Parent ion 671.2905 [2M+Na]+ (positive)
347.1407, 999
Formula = C16H24N2O3S
Instrument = Bruker timsTOF Pro 2
Collision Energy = 20 eV
Ccs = 248.4
